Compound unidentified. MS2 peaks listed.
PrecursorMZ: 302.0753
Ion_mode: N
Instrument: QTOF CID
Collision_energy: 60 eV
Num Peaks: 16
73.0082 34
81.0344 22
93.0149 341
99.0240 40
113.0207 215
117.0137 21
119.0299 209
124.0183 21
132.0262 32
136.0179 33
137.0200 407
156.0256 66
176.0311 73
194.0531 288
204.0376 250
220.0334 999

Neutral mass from [M-H]-: 302.0753 + 1.0073 = 303.0826 Da.
50 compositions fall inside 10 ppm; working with C15H11F2N3O2 (+2.1 ppm; RDBE 11).
Subformula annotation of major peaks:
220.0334 C10H4F2N3O-, loss of C5H6O
204.0376 C10H4F2N3-, loss of C5H6O2
194.0531 C9H6F2N3-, loss of C6H4O2
113.0207 C6H3F2-, loss of C9H7N3O2
93.0149 C6H2F-, loss of C9H8FN3O2
Give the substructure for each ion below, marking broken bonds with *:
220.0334 *C(=O)Nc1cc(-c2c(F)cccc2F)[nH]n1
194.0531 *Nc1cc(-c2c(F)cccc2F)[nH]n1
113.0207 *c1c(F)cccc1F
The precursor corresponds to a C15H11F2N3O2 species with structure Cc1occc1C(=O)Nc1cc(-c2c(F)cccc2F)[nH]n1.
